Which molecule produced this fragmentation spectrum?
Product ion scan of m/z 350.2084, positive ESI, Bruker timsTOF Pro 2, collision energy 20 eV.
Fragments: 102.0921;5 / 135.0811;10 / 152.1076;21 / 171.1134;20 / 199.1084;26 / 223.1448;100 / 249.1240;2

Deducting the [M+H]+ adduct from the precursor gives 350.2084 - 1.0073 = 349.2011 Da.
Within 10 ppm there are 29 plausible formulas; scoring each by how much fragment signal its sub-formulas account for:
C15H28FN3O5 -0.5 ppm, 100%
C11H27N9O2S +0.8 ppm, 100%
C18H27N3O4 +2.8 ppm, 100%
C16H24FN7O -4.3 ppm, 100%
C12H28N7O3P +5.7 ppm, 100%
Tie-break: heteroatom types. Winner C18H27N3O4 (+2.8 ppm, RDBE 7); runner-up C15H28FN3O5 needs more element kinds.
Diagnostic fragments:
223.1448 C12H19N2O2+, loss of C6H9NO2
199.1084 C9H15N2O3+, loss of C9H13NO
171.1134 C8H15N2O2+, loss of C10H13NO2
152.1076 C9H14NO+, loss of C9H14N2O3
135.0811 C9H11O+, loss of C9H17N3O3
102.0921 C5H12NO+, loss of C13H16N2O3
Matched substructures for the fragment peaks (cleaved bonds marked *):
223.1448 *NC(C)C(=O)NCCc1ccc(OC)cc1
199.1084 *C(=O)C(C)NC(=O)NCC1CCCO1
171.1134 *C(C)NC(=O)NCC1CCCO1
152.1076 *NCCc1ccc(OC)cc1
Assigned: (2S)-N-[2-(4-methoxyphenyl)ethyl]-2-({[(oxolan-2-yl)methyl]carbamoyl}amino)propanamide / C18H27N3O4 / COc1ccc(CCNC(=O)C(C)NC(=O)NCC2CCCO2)cc1
